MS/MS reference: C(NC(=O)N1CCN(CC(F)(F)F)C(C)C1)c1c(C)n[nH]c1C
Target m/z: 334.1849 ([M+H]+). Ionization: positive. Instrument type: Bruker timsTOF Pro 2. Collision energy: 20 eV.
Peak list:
97.077   100 C5H9N2+; 109.077   36; 152.083   9 C7H10N3O+; 183.111   38 C7H14F3N2+; 209.091   15 C8H12F3N2O+; 238.117   7 C9H15F3N3O+; 334.186   7 C14H23F3N5O+
